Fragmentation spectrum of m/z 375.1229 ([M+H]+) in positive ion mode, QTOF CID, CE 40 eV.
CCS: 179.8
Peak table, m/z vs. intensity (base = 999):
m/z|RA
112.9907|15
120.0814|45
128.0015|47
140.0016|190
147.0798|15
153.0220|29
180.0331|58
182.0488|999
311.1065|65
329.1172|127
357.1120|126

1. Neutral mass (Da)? 374.1146
2. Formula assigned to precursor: C18H20ClN4O3+
3. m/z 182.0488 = C8H9ClN3+
4. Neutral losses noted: H2O (water) to 357.1120; CH2O2 (formic acid (or H2O + CO)) to 329.1172
5. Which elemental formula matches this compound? C18H19ClN4O3
6. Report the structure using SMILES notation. CC(C(=O)O)c1cccc(NC(=O)c2nc(N3CCCC3)ncc2Cl)c1
